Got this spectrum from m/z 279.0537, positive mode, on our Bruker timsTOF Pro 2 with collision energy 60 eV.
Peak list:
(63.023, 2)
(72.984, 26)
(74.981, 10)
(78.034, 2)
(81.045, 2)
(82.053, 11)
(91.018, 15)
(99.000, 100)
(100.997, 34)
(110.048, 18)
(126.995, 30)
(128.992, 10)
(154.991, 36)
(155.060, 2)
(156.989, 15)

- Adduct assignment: [M+H]+
- Give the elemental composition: C13H11ClN2O3
- Interpreted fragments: 154.991 C7H4ClO2+, 126.995 C6H4ClO+, 110.048 C5H6N2O+, 99.000 C5H4Cl+, 91.018 C6H3O+
- Which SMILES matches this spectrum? c1c(C(=O)Nc2cccnc2OC)ccc(O)c1Cl
